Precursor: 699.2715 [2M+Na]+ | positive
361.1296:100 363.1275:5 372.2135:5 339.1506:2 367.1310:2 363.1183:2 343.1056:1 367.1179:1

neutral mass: 338.1413
formula: C15H22N4O3S
instrument: Bruker timsTOF Pro 2
collision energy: 40 eV
ccs: 253.0
